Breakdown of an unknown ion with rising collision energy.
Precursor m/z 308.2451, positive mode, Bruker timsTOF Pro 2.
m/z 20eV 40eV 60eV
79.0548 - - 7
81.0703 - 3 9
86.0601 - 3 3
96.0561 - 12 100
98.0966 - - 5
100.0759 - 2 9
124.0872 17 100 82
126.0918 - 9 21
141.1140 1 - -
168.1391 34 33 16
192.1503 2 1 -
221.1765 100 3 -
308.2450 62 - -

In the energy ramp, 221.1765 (C12H21N4+) starts as the base peak and 96.0561 (C4H6N3+) ends as it.
Which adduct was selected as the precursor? [M+H]+
Label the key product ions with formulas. 221.1765 C12H21N4+; 168.1391 C10H18NO+; 126.0918 C7H12NO+; 124.0872 C6H10N3+; 96.0561 C4H6N3+
Anyone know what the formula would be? C16H29N5O
Elucidated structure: CCn1nc(C)c(CNC2CCCCC2N2CCOCC2)n1
